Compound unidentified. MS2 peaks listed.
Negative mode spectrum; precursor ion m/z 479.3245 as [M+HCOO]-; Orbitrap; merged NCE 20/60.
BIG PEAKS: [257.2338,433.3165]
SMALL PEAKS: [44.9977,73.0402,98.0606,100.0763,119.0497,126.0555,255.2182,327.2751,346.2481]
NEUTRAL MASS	434.3257
NEUTRAL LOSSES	CH2O2 (formic acid from the adduct) to 433.3165
FORMULA	C24H42N4O3
CLASS	Organic acids and derivatives > Carboxylic acids and derivatives > Amino acids, peptides, and analogues
GROUPS	amide, phenol, primary amine, secondary amine, benzene ring, long alkyl chain
SMILES	CCCC(=O)NC(Cc1ccc(O)cc1)C(=O)NCCCCCCCNCCCCN
NAME	Philanthotoxin-74
